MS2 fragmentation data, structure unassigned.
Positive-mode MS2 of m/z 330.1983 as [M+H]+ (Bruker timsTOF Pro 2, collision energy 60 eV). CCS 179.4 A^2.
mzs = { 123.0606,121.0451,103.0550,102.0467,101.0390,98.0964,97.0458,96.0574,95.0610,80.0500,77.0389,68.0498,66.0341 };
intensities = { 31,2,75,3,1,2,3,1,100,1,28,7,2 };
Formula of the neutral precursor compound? C19H24FN3O. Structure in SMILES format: Cn1cc(CC(=O)N(CCc2cccc(F)c2)C2CCCC2)cn1.
